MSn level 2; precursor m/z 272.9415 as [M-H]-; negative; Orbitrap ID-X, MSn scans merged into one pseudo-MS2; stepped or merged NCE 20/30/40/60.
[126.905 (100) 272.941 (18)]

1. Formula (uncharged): C9H7IO2
2. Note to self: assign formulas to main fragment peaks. 126.905 I-
3. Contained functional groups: carboxylic acid
4. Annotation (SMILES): O=C(O)C12C3C4C1C1C2C3C41I
5. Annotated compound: 4-iodocubane-1-carboxylic acid
